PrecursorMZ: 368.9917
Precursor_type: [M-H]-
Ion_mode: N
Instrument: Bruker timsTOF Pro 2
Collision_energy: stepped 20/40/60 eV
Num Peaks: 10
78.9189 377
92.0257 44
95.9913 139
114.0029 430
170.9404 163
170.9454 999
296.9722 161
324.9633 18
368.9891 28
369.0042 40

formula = C14H15BrN2O3S
name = 2-(4-bromophenoxy)-N-{[4-(hydroxymethyl)-1,3-thiazol-2-yl]methyl}propanamide
smiles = CC(Oc1ccc(Br)cc1)C(=O)NCc1nc(CO)cs1
